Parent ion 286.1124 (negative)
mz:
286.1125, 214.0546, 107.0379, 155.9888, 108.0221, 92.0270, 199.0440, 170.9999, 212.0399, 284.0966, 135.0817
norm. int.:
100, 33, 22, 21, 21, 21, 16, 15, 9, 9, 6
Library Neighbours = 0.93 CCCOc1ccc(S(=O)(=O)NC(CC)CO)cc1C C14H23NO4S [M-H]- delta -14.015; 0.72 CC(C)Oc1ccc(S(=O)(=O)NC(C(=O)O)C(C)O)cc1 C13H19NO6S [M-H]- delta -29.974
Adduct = [M-H]-
Neutral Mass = 287.1191
Formula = C13H21NO4S
Precursor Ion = C13H20NO4S-
Rdbe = 4
Smiles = CCCOc1ccc(S(=O)(=O)NC(CC)CO)cc1
Instrument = Bruker timsTOF Pro 2
Collision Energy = stepped 20/40/60 eV
Ccs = 171.1
